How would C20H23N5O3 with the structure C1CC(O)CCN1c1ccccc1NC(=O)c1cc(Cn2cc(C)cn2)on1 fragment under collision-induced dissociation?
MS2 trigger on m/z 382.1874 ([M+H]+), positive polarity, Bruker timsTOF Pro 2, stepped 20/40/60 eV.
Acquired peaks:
mz,intensity,formula
382.1881,100,C20H24N5O3+
364.1770,14,C20H22N5O2+
346.1666,4,C20H20N5O+
219.1133,8,C12H15N2O2+
201.1026,28,C12H13N2O+
183.0918,5,C12H11N2+
173.1077,15,C11H13N2+
173.0714,10,C10H9N2O+
169.0765,4,C11H9N2+
164.0821,8,C8H10N3O+
147.0556,17,C8H7N2O+
145.0766,5,C9H9N2+
135.0556,6,C7H7N2O+
119.0606,20,C7H7N2+
95.0606,7,C5H7N2+
CCS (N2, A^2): 197.5
